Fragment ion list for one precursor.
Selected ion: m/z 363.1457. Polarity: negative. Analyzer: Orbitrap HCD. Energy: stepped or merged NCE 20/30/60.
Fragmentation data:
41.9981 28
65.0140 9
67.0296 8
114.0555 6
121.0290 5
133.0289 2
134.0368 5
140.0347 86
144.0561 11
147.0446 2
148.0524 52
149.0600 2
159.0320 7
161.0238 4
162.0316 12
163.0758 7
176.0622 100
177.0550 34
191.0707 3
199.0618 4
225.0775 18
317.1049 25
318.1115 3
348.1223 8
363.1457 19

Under [M-H]-, neutral M equals 363.1457 + 1.0073 = 364.1530 Da.
Note: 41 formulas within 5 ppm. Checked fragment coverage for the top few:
C10H18F2N10O3 -0.5 ppm, 99%
C20H20N4O3 -1.5 ppm, 100%
C11H22FN8O3P -1.9 ppm, 99%
C13H26ClN6O2P -3.7 ppm, 93%
C17H21FN4O4 -4.7 ppm, 100%
Coverage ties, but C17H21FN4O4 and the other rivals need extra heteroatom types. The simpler C20H20N4O3 is right (-1.5 ppm; RDBE 13).
So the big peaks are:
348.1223 C19H16N4O3-, loss of a methyl radical (CH3)
225.0775 C12H9N4O-, loss of C8H10O2
177.0550 C10H9O3-, loss of C10H10N4
144.0561 C8H6N3-, loss of C12H13NO3
67.0296 C3H3N2-, loss of C17H16N2O3
65.0140 C3HN2-, loss of C17H18N2O3
41.9981 CNO-, loss of C19H19N3O2; cyanate
Fragment-to-structure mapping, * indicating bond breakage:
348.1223 *Oc1ccc2c(c1)CC(C(=O)NCc1ccnc(-n3ccnc3)c1)CO2
177.0550 *Oc1ccc2c(c1)CC(C(*)=O)CO2
144.0561 *c1ccnc(-n2ccnc2)c1
67.0296 *n1ccnc1
Structure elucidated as COc1ccc2c(c1)CC(C(=O)NCc1ccnc(-n3ccnc3)c1)CO2; its formula is C20H20N4O3.
